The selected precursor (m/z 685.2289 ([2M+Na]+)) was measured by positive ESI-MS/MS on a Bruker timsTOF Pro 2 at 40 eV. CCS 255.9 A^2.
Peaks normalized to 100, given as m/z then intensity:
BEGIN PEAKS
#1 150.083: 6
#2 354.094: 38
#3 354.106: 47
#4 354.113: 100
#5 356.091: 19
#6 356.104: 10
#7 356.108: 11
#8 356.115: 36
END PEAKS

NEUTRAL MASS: 331.1200
FORMULA: C16H18ClN5O
